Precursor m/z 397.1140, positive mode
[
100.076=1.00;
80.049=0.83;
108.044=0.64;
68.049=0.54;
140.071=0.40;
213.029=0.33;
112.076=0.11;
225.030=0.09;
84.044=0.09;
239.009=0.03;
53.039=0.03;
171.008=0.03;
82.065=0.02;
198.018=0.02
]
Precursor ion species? [M+H]+
Composition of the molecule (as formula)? C17H18F2N4O3S
Canonical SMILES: Fc1ccc(-c2csc(NC(=O)CN3CC(OC)CC3C(N)=O)n2)cc1F
Instrument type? Orbitrap ID-X
CE: 60% (normalized)
